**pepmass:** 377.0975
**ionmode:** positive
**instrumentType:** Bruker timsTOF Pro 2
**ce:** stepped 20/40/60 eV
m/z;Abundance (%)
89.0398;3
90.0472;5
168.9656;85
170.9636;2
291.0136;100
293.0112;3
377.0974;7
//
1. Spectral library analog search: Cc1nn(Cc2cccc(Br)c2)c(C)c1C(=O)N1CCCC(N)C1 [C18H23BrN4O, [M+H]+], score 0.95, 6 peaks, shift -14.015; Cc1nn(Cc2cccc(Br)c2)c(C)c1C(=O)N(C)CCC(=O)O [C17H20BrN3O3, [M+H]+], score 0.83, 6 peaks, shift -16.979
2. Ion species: [M+H]+
3. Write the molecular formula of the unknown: C17H21BrN4O
4. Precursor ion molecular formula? C17H22BrN4O+
5. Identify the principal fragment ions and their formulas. 291.0136 C13H12BrN2O+; 168.9656 C7H6Br+; 90.0472 C7H6+
6. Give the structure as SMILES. Cc1nn(Cc2cccc(Br)c2)c(C)c1C(=O)N1CCNCC1
